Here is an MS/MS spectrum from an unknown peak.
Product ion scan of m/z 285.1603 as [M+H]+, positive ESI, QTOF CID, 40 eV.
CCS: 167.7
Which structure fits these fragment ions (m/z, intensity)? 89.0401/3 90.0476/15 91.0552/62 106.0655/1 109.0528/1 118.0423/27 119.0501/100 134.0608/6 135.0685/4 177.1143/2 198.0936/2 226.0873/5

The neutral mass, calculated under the [M+H]+ assumption, is 285.1603 - 1.0073 = 284.1530 Da.
Mass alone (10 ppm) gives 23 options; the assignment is C17H20N2O2, error +1.9 ppm, RDBE 9.
Here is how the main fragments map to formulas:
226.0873 C14H12NO2+, loss of C3H9N
135.0685 C8H9NO+, loss of C9H12NO
134.0608 C8H8NO+, loss of C9H13NO
119.0501 C8H7O+, loss of C9H14N2O
118.0423 C8H6O+, loss of C9H15N2O
91.0552 C7H7+, loss of C10H14N2O2; benzyl/tropylium
90.0476 C7H6+, loss of C10H15N2O2
Hence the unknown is Cc1ccc(OCc2cccc(C(=O)NC(C)C)c2)cn1, corresponding to C17H20N2O2.
